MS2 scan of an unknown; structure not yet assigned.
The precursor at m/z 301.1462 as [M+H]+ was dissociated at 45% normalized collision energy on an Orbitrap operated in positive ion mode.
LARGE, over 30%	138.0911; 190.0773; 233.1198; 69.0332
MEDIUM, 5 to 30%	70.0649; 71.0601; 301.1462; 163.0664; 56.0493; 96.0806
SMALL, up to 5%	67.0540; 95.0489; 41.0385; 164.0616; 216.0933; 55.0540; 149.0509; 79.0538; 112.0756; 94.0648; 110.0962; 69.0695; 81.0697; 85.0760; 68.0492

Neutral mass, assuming [M+H]+: 301.1462 - 1.0073 = 300.1389 Da.
Considering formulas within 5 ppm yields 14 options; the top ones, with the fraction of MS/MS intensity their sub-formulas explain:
C16H17FN4O +0.9 ppm, 100%
C9H25N4O3PS +1.4 ppm, 69%
C8H21FN6O3S +3.1 ppm, 69%
C14H22FN2O2P -4.6 ppm, 99%
C16H17FN4O explains the most fragment signal, so it is taken as the formula (+0.9 ppm, 10 rings plus double bonds).
Diagnostic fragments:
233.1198 C12H14FN4+, loss of C4H4O
190.0773 C10H9FN3+, loss of C6H9NO
138.0911 C8H12NO+, loss of C8H6FN3
96.0806 C6H10N+, loss of C10H8FN3O
95.0489 C6H7O+, loss of C10H11FN4
70.0649 C4H8N+, loss of C12H10FN3O
69.0332 C4H5O+, loss of C12H13FN4
56.0493 C3H6N+, loss of C13H12FN3O
Substructures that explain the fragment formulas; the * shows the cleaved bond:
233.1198 *N1CCN(c2ncnc3ccc(F)cc23)CC1
138.0911 *CCN(CC*)C(=O)C1CC1
69.0332 *C(=O)C1CC1
Confirmed: O=C(C1CC1)N1CCN(c2ncnc3ccc(F)cc23)CC1 (C16H17FN4O).
